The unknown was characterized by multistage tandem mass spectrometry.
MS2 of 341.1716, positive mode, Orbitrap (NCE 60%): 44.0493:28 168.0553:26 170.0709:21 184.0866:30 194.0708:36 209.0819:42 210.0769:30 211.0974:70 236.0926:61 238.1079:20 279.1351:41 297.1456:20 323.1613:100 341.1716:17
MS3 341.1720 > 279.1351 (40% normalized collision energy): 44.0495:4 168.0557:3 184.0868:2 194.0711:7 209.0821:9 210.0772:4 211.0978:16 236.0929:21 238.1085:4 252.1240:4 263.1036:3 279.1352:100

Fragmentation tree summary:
C17H21N6O2+ -(C2H6O2)-> C15H15N6+
ADDUCT: [M+H]+
FORMULA: C17H20N6O2
SMILES: OCCNc1nc(N2CCOCC2)c2cnn(-c3ccccc3)c2n1
